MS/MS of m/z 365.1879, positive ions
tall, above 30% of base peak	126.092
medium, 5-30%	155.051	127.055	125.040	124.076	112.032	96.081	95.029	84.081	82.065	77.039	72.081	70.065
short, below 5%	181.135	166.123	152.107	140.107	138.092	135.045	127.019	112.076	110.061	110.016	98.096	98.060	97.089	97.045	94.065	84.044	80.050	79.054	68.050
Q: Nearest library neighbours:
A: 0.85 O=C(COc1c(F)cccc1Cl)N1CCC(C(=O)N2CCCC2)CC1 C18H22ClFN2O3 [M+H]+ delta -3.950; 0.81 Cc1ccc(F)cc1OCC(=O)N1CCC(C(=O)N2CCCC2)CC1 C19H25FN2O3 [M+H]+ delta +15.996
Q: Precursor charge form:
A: [M+H]+
Q: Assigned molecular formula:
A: C19H25FN2O4
Q: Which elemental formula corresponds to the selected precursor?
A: C19H26FN2O4+
Q: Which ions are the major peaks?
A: 126.092 C7H12NO+; 125.040 C7H6FO+; 124.076 C7H10NO+; 82.065 C5H8N+; 72.081 C4H10N+
Q: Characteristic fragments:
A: 84.081 = tetrahydropyridinium (piperidine type), 77.039 = phenyl, 70.065 = pyrrolinium (proline/pyrrolidine immonium)
Q: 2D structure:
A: C1CCN(C(=O)C2CCN(C(=O)COc3ccc(OC)c(F)c3)CC2)C1
Q: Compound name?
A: 2-(3-fluoro-4-methoxyphenoxy)-1-[4-(pyrrolidine-1-carbonyl)piperidin-1-yl]ethan-1-one
Q: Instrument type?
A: Bruker timsTOF Pro 2
Q: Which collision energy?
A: 60 eV
Q: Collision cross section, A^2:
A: 189.5
